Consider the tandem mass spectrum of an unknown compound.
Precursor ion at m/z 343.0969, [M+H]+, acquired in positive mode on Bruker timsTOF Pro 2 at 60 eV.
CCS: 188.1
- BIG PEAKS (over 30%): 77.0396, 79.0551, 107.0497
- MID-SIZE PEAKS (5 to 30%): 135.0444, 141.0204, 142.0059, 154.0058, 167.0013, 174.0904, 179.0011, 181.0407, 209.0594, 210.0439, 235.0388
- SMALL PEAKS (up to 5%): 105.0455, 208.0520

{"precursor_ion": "C17H16ClN4O2+", "formula": "C17H15ClN4O2", "rdbe": "12", "smiles": "Cc1nc(-c2ccc(NC(=O)c3ccoc3C3CC3)cc2Cl)n[nH]1"}
